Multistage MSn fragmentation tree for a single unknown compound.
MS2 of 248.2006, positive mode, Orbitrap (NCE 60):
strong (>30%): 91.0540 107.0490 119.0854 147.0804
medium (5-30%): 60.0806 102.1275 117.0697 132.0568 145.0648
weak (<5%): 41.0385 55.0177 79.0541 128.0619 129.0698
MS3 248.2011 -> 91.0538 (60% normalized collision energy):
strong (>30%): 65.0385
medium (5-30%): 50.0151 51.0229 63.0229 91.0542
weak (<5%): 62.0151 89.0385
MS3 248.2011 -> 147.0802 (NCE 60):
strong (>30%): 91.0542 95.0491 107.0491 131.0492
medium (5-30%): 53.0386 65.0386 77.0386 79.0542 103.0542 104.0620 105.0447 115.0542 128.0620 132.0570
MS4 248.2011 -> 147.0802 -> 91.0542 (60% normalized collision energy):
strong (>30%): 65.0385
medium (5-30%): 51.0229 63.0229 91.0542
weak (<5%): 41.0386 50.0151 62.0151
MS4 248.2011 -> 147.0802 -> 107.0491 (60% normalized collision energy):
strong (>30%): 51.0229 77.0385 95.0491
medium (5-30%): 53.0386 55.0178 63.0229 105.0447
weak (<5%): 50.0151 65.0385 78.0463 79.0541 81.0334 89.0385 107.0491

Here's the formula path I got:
C16H26NO+ -(C9H19NO)-> C7H7+
C16H26NO+ -(C6H15N)-> C10H11O+ -(C3H4O)-> C7H7+
C16H26NO+ -(C6H15N)-> C10H11O+ -(C3H4)-> C7H7O+
Adduct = [M+H]+
Formula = C16H25NO
Class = Benzenoids / Tetralins
Smiles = CCCN(CCC)C1CCc2cccc(O)c2C1
Name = 8-OH-Dpat
